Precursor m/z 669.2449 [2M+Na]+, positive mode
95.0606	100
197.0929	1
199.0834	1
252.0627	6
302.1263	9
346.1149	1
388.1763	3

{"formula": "C18H17N3O3", "fragments": "302.1263 C17H17N3NaO+; 252.0627 C13H11NNaO3+; 95.0606 C5H7N2+", "groups": "ester; benzene ring; pyrazole", "smiles": "c1(C2CC2)oc(-c2ccccc2)nc1C(=O)OCc1cnn(C)c1", "name": "(1-methyl-1H-pyrazol-4-yl)methyl 5-cyclopropyl-2-phenyl-1,3-oxazole-4-carboxylate", "instrument": "Bruker timsTOF Pro 2", "collision_energy": "60 eV", "ccs": "258.8"}
